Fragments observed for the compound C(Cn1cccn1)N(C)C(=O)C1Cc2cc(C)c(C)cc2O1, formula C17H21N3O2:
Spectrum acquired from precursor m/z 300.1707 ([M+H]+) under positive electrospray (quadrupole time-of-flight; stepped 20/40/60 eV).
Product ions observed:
over 30%: m/z 232.1338 [C14H18NO2+]
5 to 30%: m/z 86.0603 [C4H8NO+]; 91.0545 [C7H7+]; 119.0859 [C9H11+]; 147.0808 [C10H11O+]; 204.1387 [C13H18NO+]
up to 5%: m/z 117.0699 [C9H9+]; 300.1713 [C17H22N3O2+]
Collision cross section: 173.8
